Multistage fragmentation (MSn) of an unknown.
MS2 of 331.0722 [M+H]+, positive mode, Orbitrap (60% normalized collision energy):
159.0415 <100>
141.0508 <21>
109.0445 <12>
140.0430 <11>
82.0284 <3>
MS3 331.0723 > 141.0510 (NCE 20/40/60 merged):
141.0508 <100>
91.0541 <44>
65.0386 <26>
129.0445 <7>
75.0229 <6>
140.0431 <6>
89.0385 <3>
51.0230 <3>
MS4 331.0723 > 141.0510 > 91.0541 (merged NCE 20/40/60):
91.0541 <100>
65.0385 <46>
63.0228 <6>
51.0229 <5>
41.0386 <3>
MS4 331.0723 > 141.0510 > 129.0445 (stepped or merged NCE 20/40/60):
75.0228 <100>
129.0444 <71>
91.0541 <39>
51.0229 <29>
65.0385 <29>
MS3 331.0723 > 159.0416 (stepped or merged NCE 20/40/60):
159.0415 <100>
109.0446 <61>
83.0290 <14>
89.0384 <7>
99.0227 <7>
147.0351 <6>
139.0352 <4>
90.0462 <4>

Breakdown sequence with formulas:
C14H14F3N2O2S+ -(C6H7FN2O2S)-> C8H7F2+ -(CF2)-> C7H7+
C14H14F3N2O2S+ -(C6H8N2O2S)-> C8H6F3+
1. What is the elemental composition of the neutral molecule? C14H13F3N2O2S
2. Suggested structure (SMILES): Cn1c(SCc2cccc(C(F)(F)F)c2)cc(=O)n(C)c1=O
